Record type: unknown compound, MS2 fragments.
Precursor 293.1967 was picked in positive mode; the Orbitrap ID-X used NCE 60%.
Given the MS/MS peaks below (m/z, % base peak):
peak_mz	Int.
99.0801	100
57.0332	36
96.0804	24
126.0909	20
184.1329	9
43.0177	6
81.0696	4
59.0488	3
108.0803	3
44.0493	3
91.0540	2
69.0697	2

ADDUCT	[M+H]+
PRECURSOR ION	C15H25N4O2+
FORMULA	C15H24N4O2
GROUPS	amide
SMILES	CC(Cn1cc(C2CC2)nn1)NC(=O)C1(C)CCCOC1
